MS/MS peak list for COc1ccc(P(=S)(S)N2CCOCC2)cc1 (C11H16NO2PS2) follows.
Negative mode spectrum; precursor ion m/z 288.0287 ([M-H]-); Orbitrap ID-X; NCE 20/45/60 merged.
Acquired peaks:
(94.9179) 4 (PS2-)
(123.9985) 37
(186.9444) 99 (C6H4OPS2-)
(288.0277) 100 (C11H15NO2PS2-)
